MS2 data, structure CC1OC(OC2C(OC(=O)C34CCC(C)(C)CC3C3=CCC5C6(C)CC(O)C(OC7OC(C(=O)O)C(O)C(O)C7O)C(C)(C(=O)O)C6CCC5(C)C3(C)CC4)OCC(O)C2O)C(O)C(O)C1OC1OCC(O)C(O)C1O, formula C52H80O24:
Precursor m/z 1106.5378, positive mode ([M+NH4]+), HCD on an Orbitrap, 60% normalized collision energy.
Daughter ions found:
MAJOR (>30%):
69.033,71.049,73.028,83.049,85.028,97.028,111.044
MODERATE (5-30%):
71.013,95.085,105.070,107.085,119.085,121.101,133.101,145.101,161.133,187.148,189.164,201.164,203.180
